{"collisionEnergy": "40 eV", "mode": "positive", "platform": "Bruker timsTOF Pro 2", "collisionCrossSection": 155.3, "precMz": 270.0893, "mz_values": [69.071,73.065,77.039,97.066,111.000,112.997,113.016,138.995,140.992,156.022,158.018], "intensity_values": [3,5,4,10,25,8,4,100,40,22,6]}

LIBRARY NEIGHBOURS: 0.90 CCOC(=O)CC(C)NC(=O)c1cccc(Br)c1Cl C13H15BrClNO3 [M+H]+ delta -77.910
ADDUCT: [M+H]+
CANDIDATE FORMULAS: C13H16ClNO3 (+0.6 ppm), C9H9F2N7O (-6.1 ppm), C8H16FN3O4S (-9.4 ppm); 24 CHNOPSFCl formulas within 10 ppm
FORMULA: C13H16ClNO3
FRAGMENTS: 156.022 C7H7ClNO+; 138.995 C7H4ClO+; 113.016 C6H6Cl+; 111.000 C6H4Cl+; 97.066 C6H9O+; 77.039 C6H5+; 73.065 C4H9O+
DIAGNOSTIC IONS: 77.039 = phenyl
GROUPS: carboxylic acid; amide; benzene ring; aryl chloride
SMILES: CCC(C)(CC(=O)O)NC(=O)c1ccccc1Cl
NAME: 3-[(2-chlorophenyl)formamido]-3-methylpentanoic acid
